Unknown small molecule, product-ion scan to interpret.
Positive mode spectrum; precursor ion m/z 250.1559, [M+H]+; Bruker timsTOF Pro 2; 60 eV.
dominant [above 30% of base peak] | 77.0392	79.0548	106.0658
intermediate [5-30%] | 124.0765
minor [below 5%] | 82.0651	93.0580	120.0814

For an [M+H]+ ion, the uncharged species has mass 250.1559 - 1.0073 = 249.1486 Da.
Formula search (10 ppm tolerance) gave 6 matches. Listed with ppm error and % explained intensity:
C10H20FN3O3 -1.0 ppm, 1%
C11H24NO3P -3.0 ppm, 1%
C13H19N3O2 +3.6 ppm, 100%
C8H20ClN7 +7.0 ppm, 1%
C10H23N3O2S -9.9 ppm, 1%
C13H19N3O2 was retained as the molecular formula: +3.6 ppm, RDBE 6, best fragment agreement.
Assign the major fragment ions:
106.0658 C7H8N+, loss of C6H12N2O2
77.0392 C6H5+, loss of C7H15N3O2
Observed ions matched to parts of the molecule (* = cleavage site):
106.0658 *c1cc(CC)ccn1
So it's CCc1ccnc(C(=O)NCC2CNCCO2)c1, which fits C13H19N3O2.
This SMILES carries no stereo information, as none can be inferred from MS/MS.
